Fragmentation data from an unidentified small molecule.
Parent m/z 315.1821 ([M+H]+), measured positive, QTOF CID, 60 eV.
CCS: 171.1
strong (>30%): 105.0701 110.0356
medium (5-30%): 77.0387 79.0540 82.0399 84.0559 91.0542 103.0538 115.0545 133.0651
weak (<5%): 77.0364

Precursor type [M+H]+; M(neutral) = 315.1821 - 1.0073 = 314.1748 Da.
28 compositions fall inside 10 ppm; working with C17H22N4O2 (+1.7 ppm; RDBE 9).
Which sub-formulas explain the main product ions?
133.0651 C9H9O+, loss of C8H14N4O
110.0356 C4H4N3O+, loss of C13H19NO
105.0701 C8H9+, loss of C9H14N4O2
82.0399 C3H4N3+, loss of C14H19NO2
79.0540 C6H7+, loss of C11H16N4O2
Substructure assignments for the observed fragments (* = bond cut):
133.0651 *C1c2ccccc2CC1O
110.0356 *C(=O)Nc1ccnn1*
82.0399 *Nc1ccnn1*
79.0540 *c1ccccc1*
The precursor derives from 3-(1-tert-butyl-1H-pyrazol-5-yl)-1-(2-hydroxy-2,3-dihydro-1H-inden-1-yl)urea (C17H22N4O2), SMILES CC(C)(C)n1nccc1NC(=O)NC1c2ccccc2CC1O.
Similar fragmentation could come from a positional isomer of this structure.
